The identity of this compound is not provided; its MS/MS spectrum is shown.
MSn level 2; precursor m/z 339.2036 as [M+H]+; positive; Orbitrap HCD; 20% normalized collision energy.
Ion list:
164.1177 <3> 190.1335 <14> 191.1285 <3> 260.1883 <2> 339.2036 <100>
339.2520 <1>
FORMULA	C17H22N8
SMILES	Cc1cc(N2CCN(c3nc(C)nc(C)c3C)CC2)n2ncnc2n1
